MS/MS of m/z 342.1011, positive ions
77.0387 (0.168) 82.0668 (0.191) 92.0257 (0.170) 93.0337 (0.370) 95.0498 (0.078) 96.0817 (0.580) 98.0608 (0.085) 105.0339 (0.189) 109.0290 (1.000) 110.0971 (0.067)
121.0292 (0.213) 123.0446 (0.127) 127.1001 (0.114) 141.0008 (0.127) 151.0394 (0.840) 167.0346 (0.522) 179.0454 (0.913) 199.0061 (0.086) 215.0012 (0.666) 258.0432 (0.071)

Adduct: [M+H]+
Formula: C15H19NO6S
Name: 2-(4-{5-oxa-8-azaspiro[2.6]nonane-8-sulfonyl}phenoxy)acetic acid
Smiles: O=C(O)COc1ccc(S(=O)(=O)N2CCOCC3(CC3)C2)cc1
Instrument: Bruker timsTOF Pro 2
Collision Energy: 40 eV
Ccs: 174.0
